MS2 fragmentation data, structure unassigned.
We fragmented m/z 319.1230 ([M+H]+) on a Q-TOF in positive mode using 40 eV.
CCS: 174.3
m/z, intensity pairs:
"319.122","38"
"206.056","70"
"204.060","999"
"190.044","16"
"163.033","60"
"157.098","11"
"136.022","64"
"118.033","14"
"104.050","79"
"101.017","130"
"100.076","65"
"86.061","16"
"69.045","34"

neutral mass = 318.1150
precursor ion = C15H19N4O2S+
fragments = 204.060 C10H10N3S+, 163.033 C8H7N2S+, 100.076 C5H10NO+, 69.045 C3H5N2+
diagnostic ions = 100.076 = methylene-morpholinium
formula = C15H18N4O2S
rdbe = 9
groups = amide, benzene ring, morpholine
smiles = C1COCCN1C(=O)CN(C)c1nc(-c2ccccc2)ns1
